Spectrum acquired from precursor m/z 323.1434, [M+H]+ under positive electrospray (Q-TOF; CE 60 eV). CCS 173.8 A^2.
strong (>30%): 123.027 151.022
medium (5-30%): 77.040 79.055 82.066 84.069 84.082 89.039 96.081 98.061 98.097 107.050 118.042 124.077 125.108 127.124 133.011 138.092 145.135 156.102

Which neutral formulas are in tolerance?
C16H22N2O3S (+3.1 ppm), C15H24ClFO4 (+4.4 ppm), C14H19FN6S (-4.6 ppm), C14H24FO5P (+4.9 ppm), C13H20F2N2O5 (+6.5 ppm); 44 CHNOPSFCl formulas within 10 ppm
Give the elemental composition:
C16H22N2O3S
Assign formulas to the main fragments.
151.022 C8H7OS+, 133.011 C8H5S+, 123.027 C7H7S+, 118.042 C8H6O+, 107.050 C7H7O+
Proposed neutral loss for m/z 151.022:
C8H16N2O2
Proposed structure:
CC(O)CN1CCN(C(=O)C2CSc3ccccc3O2)CC1
Which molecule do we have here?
1-[4-(2,3-dihydro-1,4-benzoxathiine-2-carbonyl)piperazin-1-yl]propan-2-ol
